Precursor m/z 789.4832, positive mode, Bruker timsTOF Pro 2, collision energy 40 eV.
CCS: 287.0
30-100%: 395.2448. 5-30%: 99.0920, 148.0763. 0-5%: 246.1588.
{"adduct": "[2M+H]+", "formula": "C23H30N4O2", "smiles": "c1c(C(=O)N2CCN(CC(=O)Nc3c(C)cccc3C)CC2)cccc1N(C)C"}
